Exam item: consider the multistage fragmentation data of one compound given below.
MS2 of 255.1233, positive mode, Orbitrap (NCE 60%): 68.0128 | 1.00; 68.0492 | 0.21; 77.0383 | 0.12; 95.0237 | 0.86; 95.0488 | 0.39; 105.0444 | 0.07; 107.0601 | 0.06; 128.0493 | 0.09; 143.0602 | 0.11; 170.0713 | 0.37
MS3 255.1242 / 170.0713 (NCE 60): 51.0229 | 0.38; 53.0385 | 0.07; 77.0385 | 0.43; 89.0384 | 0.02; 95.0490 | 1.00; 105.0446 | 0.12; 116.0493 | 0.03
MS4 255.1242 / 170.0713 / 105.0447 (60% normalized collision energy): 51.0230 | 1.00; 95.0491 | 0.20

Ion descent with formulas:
C14H15N4O+, minus C4H7NO gives C10H8N3+, minus C4H3N gives C6H5N2+
Question: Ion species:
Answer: [M+H]+
Question: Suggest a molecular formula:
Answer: C14H14N4O
Question: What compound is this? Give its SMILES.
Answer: Nc1nc(C2CC2)ncc1C(=O)Nc1ccccc1
